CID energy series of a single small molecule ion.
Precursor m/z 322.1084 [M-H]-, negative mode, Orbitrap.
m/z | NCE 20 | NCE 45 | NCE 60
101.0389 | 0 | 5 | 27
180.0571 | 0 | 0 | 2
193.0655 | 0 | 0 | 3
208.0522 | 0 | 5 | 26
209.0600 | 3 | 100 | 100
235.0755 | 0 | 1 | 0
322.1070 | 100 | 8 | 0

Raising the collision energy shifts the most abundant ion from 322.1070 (C19H16NO4-) to 209.0600 (C14H9O2-).
Fragments	209.0600 C14H9O2-; 208.0522 C14H8O2-
Formula	C19H17NO4
Class	2-arylbenzofuran flavonoids
Smiles	O=C(c1c(-c2ccccc2)oc2ccc(O)cc12)N1CCOCC1
